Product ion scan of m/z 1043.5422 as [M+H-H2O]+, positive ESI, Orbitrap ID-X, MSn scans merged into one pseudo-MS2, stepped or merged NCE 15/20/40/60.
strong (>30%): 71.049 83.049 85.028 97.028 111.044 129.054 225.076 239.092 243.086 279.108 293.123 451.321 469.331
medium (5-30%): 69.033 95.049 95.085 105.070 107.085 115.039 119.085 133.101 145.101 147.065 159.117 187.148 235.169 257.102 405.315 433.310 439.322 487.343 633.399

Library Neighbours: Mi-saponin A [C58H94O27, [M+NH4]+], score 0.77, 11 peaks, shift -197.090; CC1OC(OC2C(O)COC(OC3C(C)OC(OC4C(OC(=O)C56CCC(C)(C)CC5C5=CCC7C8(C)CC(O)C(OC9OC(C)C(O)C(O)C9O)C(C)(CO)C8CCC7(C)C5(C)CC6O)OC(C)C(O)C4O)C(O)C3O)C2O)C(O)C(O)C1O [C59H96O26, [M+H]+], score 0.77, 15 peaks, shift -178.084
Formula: C52H84O22
Fragments: 469.331 C30H45O4+; 451.321 C30H43O3+; 279.108 C11H19O8+
Class: Lipids and lipid-like molecules > Prenol lipids > Triterpenoids
Smiles: CC1OC(OC2C(O)COC(OC3C(C)OC(OC4C(OC(=O)C56CCC(C)(C)CC5C5=CCC7C8(C)CC(O)C(O)C(C)(CO)C8C(O)CC7(C)C5(C)CC6)OCC(O)C4O)C(O)C3O)C2O)C(O)C(O)C1O
